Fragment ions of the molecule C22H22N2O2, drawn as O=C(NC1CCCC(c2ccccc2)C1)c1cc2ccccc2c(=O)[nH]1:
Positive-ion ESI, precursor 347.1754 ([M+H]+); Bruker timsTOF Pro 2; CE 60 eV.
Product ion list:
#	Mass	INTENSITY
1	65.039	2
2	79.054	2
3	81.070	3
4	89.039	50
5	91.054	68
6	115.054	5
7	117.034	12
8	117.070	5
9	144.045	100
Collision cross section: 191.3
